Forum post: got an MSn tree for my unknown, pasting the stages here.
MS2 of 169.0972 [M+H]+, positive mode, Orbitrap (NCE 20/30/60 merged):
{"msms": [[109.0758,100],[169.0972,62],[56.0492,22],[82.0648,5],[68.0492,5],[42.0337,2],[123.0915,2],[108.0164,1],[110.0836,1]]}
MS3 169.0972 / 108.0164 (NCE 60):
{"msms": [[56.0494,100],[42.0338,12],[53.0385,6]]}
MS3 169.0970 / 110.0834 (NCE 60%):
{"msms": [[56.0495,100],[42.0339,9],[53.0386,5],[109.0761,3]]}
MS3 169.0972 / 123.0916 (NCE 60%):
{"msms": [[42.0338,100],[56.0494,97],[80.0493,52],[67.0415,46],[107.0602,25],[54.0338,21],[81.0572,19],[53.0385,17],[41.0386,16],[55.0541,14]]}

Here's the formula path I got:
C8H13N2O2+, minus C2H3O2 gives C6H10N2+
C8H13N2O2+, minus CH2O2 gives C7H11N2+
Formula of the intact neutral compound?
C8H12N2O2
Suggested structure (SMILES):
Cc1c(CCC(=O)O)cnn1C
Compound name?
3-(1,5-dimethyl-1H-pyrazol-4-yl)propanoic acid
